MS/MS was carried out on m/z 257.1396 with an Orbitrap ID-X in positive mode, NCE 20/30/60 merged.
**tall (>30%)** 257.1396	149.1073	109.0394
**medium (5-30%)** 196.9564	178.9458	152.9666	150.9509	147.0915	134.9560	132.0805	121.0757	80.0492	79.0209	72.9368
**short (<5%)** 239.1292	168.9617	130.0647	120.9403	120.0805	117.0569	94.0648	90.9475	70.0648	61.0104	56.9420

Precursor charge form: [M+H]+. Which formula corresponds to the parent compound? C14H16N4O. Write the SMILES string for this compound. c1(C2CCCN2C(=O)c2cn[nH]c2C)cccnc1.
